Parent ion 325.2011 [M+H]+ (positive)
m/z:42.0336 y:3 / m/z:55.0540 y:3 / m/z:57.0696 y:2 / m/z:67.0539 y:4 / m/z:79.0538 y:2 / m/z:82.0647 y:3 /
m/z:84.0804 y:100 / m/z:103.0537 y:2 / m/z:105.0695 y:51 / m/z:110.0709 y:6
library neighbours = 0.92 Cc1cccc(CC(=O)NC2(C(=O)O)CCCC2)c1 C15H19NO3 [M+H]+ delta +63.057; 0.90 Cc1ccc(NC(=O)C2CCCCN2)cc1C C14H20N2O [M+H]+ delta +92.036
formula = C19H24N4O
fragments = 110.0709 C5H8N3+; 105.0695 C8H9+; 84.0804 C5H10N+
groups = amide, benzene ring, pyrrolidine
smiles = CC=Cc1cn(C2CN(C(=O)C(C)c3ccccc3)CC2C)nn1
name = (2R)-1-[(3RS,4RS)-3-methyl-4-[4-(prop-1-en-1-yl)-1H-1,2,3-triazol-1-yl]pyrrolidin-1-yl]-2-phenylpropan-1-one
instrument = Orbitrap ID-X
collision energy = NCE 60
